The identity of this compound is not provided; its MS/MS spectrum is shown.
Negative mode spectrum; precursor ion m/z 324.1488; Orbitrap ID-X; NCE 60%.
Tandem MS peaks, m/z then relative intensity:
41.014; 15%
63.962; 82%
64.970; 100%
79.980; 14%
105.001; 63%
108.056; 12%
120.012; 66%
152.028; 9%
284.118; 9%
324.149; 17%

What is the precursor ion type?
[M-H]-
Monoisotopic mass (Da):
325.1572
Give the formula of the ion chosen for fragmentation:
C14H22N5O2S-
Major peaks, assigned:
120.012 C3H6NO2S-; 64.970 HO2S-; 63.962 O2S-
Label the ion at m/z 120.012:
C3H6NO2S-
Which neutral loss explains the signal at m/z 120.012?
C11H16N4
Neutral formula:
C14H23N5O2S
Double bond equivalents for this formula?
6
Annotated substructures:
tertiary amine, sulfonamide, piperidine
Structure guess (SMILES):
O=S(=O)(NC1CCCN(Cc2nnc3n2CCC3)C1)C1CC1
